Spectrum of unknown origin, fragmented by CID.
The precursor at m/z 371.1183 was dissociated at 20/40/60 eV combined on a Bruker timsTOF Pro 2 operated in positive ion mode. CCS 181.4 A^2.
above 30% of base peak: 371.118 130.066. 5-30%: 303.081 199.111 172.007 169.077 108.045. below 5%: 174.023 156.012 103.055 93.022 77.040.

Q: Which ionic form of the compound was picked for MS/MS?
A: [M+H]+
Q: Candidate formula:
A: C18H18N4O3S
Q: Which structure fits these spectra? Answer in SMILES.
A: COc1ccc(S(=O)(=O)N2CC(n3ccnc3)Cc3ccccc32)cn1
